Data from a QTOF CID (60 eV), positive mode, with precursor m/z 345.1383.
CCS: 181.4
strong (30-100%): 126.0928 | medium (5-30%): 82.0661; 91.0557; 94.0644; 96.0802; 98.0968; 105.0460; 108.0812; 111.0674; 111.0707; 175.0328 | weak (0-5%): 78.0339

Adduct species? [M+H]+. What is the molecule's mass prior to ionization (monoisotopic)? 344.1307. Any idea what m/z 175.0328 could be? C9H7N2S+. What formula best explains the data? C17H20N4O2S. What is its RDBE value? 10. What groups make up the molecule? amide, tertiary amine, pyridine, morpholine, thiazole. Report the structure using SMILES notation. O=C(Cc1csc(-c2ccccn2)n1)NC1CC1N1CCOCC1.
